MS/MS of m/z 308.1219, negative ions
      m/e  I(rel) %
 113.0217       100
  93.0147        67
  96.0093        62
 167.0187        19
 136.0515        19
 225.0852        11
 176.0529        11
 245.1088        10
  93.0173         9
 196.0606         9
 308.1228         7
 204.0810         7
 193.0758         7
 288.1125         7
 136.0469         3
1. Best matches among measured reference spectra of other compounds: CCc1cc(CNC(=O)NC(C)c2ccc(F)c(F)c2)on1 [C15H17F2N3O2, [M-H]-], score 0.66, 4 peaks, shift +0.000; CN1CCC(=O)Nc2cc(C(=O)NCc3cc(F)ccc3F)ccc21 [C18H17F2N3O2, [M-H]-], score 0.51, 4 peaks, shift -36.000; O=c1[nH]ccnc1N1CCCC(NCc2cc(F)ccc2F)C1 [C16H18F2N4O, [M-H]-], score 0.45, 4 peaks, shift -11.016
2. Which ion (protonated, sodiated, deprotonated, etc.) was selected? [M-H]-
3. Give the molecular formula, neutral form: C15H17F2N3O2
4. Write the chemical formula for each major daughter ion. 288.1125 C15H15FN3O2-, 225.0852 C11H11F2N2O-, 167.0187 C8H3F2NO-, 136.0515 C6H6N3O-, 113.0217 C6H3F2-, 93.0147 C6H2F-
5. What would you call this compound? 1-[1-(2,5-difluorophenyl)propyl]-3-[(3-methyl-1,2-oxazol-5-yl)methyl]urea
6. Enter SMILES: c1(F)ccc(F)c(C(CC)NC(=O)NCc2cc(C)no2)c1
7. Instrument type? Bruker timsTOF Pro 2
8. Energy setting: 20/40/60 eV combined
9. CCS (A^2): 171.4
